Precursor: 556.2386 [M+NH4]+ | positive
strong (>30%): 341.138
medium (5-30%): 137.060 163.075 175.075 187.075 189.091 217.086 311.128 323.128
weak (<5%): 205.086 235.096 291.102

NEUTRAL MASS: 538.2050
CANDIDATE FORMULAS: C26H34O12 (-0.5 ppm), C14H32ClF5N8O6 (-1.1 ppm), C28H29ClF2N6O (-2.2 ppm), C22H35F5O7S (+4.5 ppm), C22H30N6O10 (+4.5 ppm); 235 CHNOPSFCl formulas within 5 ppm
FORMULA: C26H34O12
RDBE: 10
CLASS: Lignan glycosides
NAME: Olivil 4'-O-beta-D-glucopyranoside
SMILES: COc1cc(CC2(O)COC(c3ccc(OC4OC(CO)C(O)C(O)C4O)c(OC)c3)C2CO)ccc1O
INSTRUMENT: Orbitrap ID-X
COLLISION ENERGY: 20% (normalized)
